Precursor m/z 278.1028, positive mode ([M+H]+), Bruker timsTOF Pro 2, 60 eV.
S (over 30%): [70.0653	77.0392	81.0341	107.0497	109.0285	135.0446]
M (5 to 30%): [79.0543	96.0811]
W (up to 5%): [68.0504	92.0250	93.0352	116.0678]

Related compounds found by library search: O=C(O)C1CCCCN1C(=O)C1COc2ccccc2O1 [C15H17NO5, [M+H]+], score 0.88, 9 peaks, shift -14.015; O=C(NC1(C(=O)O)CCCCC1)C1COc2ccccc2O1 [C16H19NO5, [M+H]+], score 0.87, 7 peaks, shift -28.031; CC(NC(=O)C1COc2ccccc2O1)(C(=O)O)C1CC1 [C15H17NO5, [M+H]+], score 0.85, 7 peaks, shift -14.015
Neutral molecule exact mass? 277.0950
Formula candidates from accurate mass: C9H18F3NO3S (-1.5 ppm), C14H15NO5 (+1.8 ppm), C8H16N5O4P (+5.5 ppm), C7H18ClF2N5S (+5.7 ppm), C13H16N3O2P (-9.0 ppm); 21 CHNOPSFCl formulas within 10 ppm
Which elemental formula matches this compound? C14H15NO5
What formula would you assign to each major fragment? 135.0446 C8H7O2+; 109.0285 C6H5O2+; 107.0497 C7H7O+; 81.0341 C5H5O+; 77.0392 C6H5+
Please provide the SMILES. O=C(O)C1CCCN1C(=O)C1COc2ccccc2O1
